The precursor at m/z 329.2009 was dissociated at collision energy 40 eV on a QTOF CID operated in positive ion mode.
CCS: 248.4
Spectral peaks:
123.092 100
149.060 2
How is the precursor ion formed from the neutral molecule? [M+H]+
Give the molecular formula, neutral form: C15H28N4O2S
Which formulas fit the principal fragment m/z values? 123.092 C7H11N2+
Anyone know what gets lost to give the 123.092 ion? C8H18N2O2S
Translate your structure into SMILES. CCCS(=O)(=O)NC1CCN(Cc2c(C)nn(C)c2C)CC1
